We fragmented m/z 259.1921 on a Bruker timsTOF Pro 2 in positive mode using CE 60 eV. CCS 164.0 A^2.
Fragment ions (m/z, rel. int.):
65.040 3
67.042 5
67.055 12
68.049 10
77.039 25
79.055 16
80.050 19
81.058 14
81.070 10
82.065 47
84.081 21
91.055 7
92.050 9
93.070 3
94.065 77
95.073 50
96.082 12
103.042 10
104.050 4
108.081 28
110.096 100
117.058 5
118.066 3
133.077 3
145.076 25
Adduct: [M+H]+
Fragments: 110.096 C7H12N+, 108.081 C7H10N+, 95.073 C6H9N+, 94.065 C6H8N+, 82.065 C5H8N+
Formula: C15H22N4
Rdbe: 7
Groups: primary amine; tertiary amine; benzene ring; piperidine; imidazole
Smiles: Cn1c(CN2CCC(CN)CC2)nc2ccccc21
Name: 1-{1-[(1-methyl-1H-1,3-benzodiazol-2-yl)methyl]piperidin-4-yl}methanamine
